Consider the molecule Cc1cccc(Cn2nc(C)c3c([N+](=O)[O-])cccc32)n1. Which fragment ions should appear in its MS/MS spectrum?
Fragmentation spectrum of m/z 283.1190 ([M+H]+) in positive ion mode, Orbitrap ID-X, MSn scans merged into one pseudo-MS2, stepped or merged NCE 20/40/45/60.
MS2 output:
data <- data.frame(m_z = c(51.0229, 53.0385, 63.0229, 65.0385, 66.0463, 77.0384, 79.0540, 92.0494, 94.0649, 95.0490, 105.0446, 106.0650, 107.0728, 124.0755, 144.0679, 236.1183, 237.1260, 283.1191),
  rel = c(12, 5, 3, 6, 4, 8, 32, 3, 7, 25, 6, 36, 27, 71, 3, 3, 10, 100),
  ann = c(NA, NA, "C5H3+", NA, NA, "C6H5+", NA, "C6H6N+", "C6H8N+", NA, NA, "C7H8N+", "C7H9N+", NA, "C9H8N2+", "C15H14N3+", "C15H15N3+", "C15H15N4O2+"))
